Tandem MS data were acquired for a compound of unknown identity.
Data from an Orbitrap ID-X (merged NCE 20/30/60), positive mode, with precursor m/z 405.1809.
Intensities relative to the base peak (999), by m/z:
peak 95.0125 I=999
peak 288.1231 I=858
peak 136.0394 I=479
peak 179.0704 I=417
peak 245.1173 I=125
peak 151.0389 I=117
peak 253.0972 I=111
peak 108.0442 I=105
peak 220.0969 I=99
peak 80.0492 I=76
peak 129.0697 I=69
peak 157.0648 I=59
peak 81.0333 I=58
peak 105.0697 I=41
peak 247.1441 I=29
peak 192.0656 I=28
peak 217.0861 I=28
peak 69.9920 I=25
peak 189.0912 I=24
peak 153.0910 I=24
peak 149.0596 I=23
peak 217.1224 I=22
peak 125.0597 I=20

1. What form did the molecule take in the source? [M+H]+
2. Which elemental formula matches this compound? C24H24N2O4
3. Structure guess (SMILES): CCOc1ccc(C(CNC(=O)c2ccco2)c2c[nH]c3ccccc23)cc1OC
